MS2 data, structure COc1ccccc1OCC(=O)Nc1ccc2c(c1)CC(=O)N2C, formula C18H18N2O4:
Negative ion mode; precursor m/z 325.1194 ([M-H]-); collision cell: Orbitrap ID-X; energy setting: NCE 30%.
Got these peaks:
[108.0209] 18 C6H4O2-
[123.0443] 100 C7H7O2-
[162.0546] 11 C9H8NO2-
[201.0656] 12 C11H9N2O2-
[252.0891] 23 C15H12N2O2-
[267.1124] 54 C16H15N2O2-
